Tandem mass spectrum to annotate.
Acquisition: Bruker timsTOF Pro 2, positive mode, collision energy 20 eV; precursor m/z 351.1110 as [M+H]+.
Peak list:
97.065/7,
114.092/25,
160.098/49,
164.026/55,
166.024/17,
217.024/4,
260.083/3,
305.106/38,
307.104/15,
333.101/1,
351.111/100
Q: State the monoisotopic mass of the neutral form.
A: 350.1033
Q: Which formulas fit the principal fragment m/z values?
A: 305.106 C16H18ClN2O2+; 164.026 C9H7ClN+; 160.098 C7H14NO3+; 114.092 C6H12NO+; 97.065 C6H9O+
Q: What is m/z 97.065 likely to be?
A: C6H9O+
Q: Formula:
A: C17H19ClN2O4
Q: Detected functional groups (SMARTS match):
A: carboxylic acid, amide, benzene ring, indole, aryl chloride
Q: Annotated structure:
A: O=C(Cc1c[nH]c2ccc(Cl)cc12)NC(C(=O)O)C1CCCOC1
Q: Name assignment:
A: 2-[2-(5-chloro-1H-indol-3-yl)acetamido]-2-(oxan-3-yl)acetic acid
